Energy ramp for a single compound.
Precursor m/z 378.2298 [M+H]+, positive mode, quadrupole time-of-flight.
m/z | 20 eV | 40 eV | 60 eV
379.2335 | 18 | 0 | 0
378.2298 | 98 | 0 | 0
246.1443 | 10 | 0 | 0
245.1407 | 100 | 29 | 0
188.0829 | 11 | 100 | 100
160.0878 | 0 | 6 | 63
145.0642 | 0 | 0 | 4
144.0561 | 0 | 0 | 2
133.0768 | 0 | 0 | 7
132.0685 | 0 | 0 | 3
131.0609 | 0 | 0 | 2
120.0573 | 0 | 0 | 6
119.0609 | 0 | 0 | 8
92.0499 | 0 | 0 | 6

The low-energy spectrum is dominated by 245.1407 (C13H17N4O+), the high-energy spectrum by 188.0829 (C10H10N3O+).
{"formula": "C22H27N5O", "smiles": "Cc1nc2c(cc1C(=O)NCC(C)N1CCc3ccccc3C1)c(C)nn2C"}
